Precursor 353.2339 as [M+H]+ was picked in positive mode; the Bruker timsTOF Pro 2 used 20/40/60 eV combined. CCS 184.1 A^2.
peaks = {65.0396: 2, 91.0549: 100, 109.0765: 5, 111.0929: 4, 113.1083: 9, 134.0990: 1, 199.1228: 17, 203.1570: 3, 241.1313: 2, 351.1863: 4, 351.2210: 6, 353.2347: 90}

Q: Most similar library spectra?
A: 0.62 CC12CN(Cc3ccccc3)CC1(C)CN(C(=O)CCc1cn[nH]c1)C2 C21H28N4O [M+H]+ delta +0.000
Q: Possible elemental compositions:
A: C21H28N4O (+0.9 ppm), C21H36S2 (+2.2 ppm), C18H29FN4O2 (-2.4 ppm), C17H36O5S (-4.9 ppm), C18H32N4OS (-8.7 ppm); 27 CHNOPSFCl formulas within 10 ppm
Q: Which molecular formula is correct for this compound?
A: C21H28N4O
Q: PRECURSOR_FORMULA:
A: C21H29N4O+
Q: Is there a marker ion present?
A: 91.0549 = benzyl/tropylium
Q: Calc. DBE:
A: 10
Q: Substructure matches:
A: amide; tertiary amine; benzene ring; pyrrolidine; pyrazole
Q: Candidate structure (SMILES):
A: Cc1n[nH]c(C)c1CCC(=O)N1CC2CN(Cc3ccccc3)CC2C1
